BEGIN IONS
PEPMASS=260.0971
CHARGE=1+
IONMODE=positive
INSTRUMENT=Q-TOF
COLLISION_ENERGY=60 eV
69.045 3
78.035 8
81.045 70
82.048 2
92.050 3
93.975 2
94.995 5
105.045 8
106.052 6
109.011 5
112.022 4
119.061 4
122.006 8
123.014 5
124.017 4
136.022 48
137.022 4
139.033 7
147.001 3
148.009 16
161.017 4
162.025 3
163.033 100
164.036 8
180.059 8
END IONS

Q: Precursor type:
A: [M+H]+
Q: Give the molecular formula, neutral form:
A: C12H13N5S
Q: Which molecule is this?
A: N-[(1H-imidazol-2-yl)methyl]-2,5-dimethylthieno[2,3-d]pyrimidin-4-amine
Q: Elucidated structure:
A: n1c(C)nc2scc(C)c2c1NCc1ncc[nH]1
